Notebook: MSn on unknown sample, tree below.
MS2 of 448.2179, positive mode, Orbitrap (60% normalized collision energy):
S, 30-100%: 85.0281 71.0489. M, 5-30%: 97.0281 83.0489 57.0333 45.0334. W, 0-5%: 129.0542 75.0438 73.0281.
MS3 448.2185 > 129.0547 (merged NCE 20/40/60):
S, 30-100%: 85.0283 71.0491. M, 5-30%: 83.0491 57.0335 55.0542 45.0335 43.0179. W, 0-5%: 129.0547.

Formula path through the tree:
C20H34NO10+ -(C14H25NO7)-> C6H9O3+
1. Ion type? [M+NH4]+
2. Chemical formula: C20H30O10
3. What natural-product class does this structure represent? Shikimates and Phenylpropanoids > Phenylethanoids (C6-C2)
4. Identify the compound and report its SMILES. CC1OC(OCC2OC(OCCc3ccccc3)C(O)C(O)C2O)C(O)C(O)C1O
5. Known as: 2-Phenylethyl D-rutinoside
6. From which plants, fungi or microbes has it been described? Atractylodes lancea, Atractylodes japonica
